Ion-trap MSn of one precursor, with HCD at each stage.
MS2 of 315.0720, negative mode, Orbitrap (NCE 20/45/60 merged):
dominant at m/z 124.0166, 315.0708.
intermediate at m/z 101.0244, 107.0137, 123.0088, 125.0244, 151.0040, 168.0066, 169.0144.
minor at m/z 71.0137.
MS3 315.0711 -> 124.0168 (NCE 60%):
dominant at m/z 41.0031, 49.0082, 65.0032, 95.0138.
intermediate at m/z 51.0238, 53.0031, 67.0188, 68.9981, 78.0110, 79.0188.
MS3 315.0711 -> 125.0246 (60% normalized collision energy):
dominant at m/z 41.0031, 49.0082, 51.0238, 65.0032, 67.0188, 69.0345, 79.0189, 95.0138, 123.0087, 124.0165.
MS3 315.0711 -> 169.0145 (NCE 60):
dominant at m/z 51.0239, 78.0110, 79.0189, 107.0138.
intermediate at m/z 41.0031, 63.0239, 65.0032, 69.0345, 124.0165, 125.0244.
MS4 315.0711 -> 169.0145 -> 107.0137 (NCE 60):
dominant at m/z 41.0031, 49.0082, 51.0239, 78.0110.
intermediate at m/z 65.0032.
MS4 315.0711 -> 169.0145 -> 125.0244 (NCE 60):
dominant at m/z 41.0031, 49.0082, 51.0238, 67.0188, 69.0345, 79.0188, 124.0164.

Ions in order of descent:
C13H15O9- -(C7H11O6)-> C6H4O3-
C13H15O9- -(C7H10O6)-> C6H5O3-
C13H15O9- -(C6H10O4)-> C7H5O5- -(CH2O3)-> C6H3O2-
C13H15O9- -(C6H10O4)-> C7H5O5- -(CO2)-> C6H5O3-
Q: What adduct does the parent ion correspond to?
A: [M-H]-
Q: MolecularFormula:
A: C13H16O9
Q: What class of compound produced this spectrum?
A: Benzoic acids and derivatives
Q: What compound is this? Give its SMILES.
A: O=C(OC1COC(CO)C(O)C1O)c1cc(O)c(O)c(O)c1
Q: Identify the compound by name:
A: Ginnalin C
Q: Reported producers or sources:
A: Acer rubrum, Acer pycnanthum
